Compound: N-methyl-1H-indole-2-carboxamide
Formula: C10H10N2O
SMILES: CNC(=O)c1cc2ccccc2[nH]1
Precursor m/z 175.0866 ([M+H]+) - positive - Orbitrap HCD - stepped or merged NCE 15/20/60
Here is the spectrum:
58.0285 35 C2H4NO+
89.0382 14
91.0539 28
116.0492 5 C8H6N+
118.0647 100 C8H8N+
144.0440 19 C9H6NO+
175.0863 14 C10H11N2O+
